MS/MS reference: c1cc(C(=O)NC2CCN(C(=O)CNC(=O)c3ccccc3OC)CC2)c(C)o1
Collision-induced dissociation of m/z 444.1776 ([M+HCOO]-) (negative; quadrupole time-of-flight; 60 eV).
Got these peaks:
# Major
81.0347 [C5H5O-]	124.0404 [C6H6NO2-]	207.1149 [C11H15N2O2-]
# Moderate
99.0200 [C3H3N2O2-]	102.0347 [C7H4N-]	119.0499 [C8H7O-]	123.0322 [C6H5NO2-]	136.0770 [C8H10NO-]	175.0276 [C9H5NO3-]	179.1184 [C10H15N2O-]
# Minor
96.0452 [C5H6NO-]	119.0612 [C7H7N2-]	122.0617 [C7H8NO-]	130.0301 [C8H4NO-]	131.0379 [C8H5NO-]	146.0610 [C9H8NO-]	157.0398 [C9H5N2O-]	190.0513 [C10H8NO3-]	207.0785 [C10H11N2O3-]	235.1080 [C12H15N2O3-]
CCS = 204.8
